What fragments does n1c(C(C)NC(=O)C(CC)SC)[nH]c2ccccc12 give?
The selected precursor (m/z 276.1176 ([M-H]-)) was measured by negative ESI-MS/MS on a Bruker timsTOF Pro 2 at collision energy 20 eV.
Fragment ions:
m/z        Rel. Int.
143.0617   5.4
160.0883   100.0
230.1303   22.8
261.0951   2.6
276.1181   47.1
